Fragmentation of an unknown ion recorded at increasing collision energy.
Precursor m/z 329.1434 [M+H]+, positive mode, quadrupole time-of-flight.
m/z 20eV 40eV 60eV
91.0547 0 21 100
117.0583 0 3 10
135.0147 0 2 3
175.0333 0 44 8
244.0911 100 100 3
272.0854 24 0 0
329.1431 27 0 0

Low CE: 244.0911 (C13H14N3S+) most intense. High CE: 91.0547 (C7H7+) most intense.
So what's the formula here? C17H20N4OS
Structure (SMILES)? O=C(NC1CC1)C1CCCN1c1nnc(Cc2ccccc2)s1
